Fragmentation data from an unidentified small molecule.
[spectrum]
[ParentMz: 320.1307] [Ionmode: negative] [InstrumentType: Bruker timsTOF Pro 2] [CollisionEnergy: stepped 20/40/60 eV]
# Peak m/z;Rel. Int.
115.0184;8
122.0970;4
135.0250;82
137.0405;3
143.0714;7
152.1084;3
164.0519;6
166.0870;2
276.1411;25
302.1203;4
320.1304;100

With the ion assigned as [M-H]-, the free molecule has mass 320.1307 + 1.0073 = 321.1380.
Within 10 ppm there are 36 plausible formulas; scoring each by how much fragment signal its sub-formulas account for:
C17H20FNO4 +1.1 ppm, 100%
C20H19NO3 +4.6 ppm, 100%
C14H20N5O2P +7.8 ppm, 100%
C13H16FN7O2 +9.4 ppm, 100%
Fragment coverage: C17H20FNO4 equals C20H19NO3. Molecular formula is C17H20FNO4 (+1.1 ppm, RDBE 8).
Identify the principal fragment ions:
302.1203 C17H17FNO3-, loss of water (H2O)
276.1411 C16H19FNO2-, loss of carbon dioxide (CO2)
164.0519 C9H7FNO-, loss of C8H12O3
143.0714 C7H11O3-, loss of C10H8FNO
135.0250 C8H4FO-, loss of C9H15NO3
122.0970 C8H12N-, loss of C9H7FO4
115.0184 C8H3O-, loss of C9H16FNO3
Substructure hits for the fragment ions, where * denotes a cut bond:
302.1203 *C(=O)C(CNCc1cc2cc(F)ccc2o1)C1CCOCC1
276.1411 *C(CNCc1cc2cc(F)ccc2o1)C1CCOCC1
164.0519 *NCc1cc2cc(F)ccc2o1
143.0714 *C(C(=O)O)C1CCOCC1
Output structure O=C(O)C(CNCc1cc2cc(F)ccc2o1)C1CCOCC1, formula C17H20FNO4.
